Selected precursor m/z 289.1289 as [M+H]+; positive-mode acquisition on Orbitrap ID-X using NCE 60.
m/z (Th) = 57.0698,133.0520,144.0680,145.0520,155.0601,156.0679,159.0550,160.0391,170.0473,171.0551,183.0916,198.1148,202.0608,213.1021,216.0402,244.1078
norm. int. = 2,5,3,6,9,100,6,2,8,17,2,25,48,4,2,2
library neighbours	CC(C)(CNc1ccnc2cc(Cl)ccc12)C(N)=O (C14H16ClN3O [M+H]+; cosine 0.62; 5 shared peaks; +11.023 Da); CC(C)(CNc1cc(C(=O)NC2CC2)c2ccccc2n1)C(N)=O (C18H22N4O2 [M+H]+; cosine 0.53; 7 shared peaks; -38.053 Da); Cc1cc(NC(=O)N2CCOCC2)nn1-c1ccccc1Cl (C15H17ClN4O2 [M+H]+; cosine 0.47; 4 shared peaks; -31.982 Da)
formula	C14H16N4O3
fragments	202.0608 C10H8N3O2+, 198.1148 C13H14N2+, 156.0679 C10H8N2+
diagnostic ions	57.0698 = butyl cation
groups	amide, nitro, benzene ring, pyridine
smiles	CC(C)(CNc1ccnc2c([N+](=O)[O-])cccc12)C(N)=O
